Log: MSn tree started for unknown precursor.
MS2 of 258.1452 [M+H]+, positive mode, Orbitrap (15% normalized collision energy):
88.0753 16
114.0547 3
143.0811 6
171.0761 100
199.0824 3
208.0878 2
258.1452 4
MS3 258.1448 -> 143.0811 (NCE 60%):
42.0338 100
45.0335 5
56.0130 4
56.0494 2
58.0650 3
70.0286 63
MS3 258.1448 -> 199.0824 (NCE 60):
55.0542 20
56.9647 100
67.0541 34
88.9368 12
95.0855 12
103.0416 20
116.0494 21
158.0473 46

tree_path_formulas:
C11H20N3O4+ -(C5H9NO2)-> C6H11N2O2+
{"formula": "C11H19N3O4", "smiles": "C1COCCN1C(=O)CNC(=O)N1CCOCC1"}
